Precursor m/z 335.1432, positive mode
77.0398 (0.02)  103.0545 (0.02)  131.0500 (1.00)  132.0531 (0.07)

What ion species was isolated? [M+H]+. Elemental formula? C17H22N2O3S. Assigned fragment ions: 131.0500 C9H7O+. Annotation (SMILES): O=S(=O)(C1CC1)N1CCCN(Cc2cc3ccccc3o2)CC1. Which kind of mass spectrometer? Bruker timsTOF Pro 2. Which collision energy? 40 eV. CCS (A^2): 176.5.
